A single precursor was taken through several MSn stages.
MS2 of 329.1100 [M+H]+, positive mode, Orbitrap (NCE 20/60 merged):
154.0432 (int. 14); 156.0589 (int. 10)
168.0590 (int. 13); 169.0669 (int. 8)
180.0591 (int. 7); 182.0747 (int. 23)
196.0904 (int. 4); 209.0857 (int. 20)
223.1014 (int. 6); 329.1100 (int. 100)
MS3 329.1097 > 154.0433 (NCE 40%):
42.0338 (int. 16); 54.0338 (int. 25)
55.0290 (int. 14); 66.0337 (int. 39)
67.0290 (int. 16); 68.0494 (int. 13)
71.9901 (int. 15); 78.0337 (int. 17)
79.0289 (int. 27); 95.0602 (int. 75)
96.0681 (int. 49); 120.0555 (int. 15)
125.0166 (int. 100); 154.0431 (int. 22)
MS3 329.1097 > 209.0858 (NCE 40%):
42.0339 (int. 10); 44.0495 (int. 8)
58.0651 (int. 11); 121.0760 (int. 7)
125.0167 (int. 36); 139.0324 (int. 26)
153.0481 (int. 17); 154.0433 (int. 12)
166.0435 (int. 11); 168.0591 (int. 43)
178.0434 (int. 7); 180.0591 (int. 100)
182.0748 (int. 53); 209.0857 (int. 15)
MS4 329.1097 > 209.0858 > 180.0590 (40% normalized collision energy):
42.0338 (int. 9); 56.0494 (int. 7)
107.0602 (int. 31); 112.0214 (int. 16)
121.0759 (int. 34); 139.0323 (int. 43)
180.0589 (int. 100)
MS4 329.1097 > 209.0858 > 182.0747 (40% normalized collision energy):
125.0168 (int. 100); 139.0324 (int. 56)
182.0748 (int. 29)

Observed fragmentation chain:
C13H21N4O2S2+ -(C7H13NO2S)-> C6H8N3S+
C13H21N4O2S2+ -(C4H8O2S)-> C9H13N4S+ -(CH3N)-> C8H10N3S+
C13H21N4O2S2+ -(C4H8O2S)-> C9H13N4S+ -(CHN)-> C8H12N3S+
- Which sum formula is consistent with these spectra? C13H20N4O2S2
- Annotation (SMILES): CSc1nc(C)cc(N2CCN(S(=O)(=O)C3CC3)CC2)n1
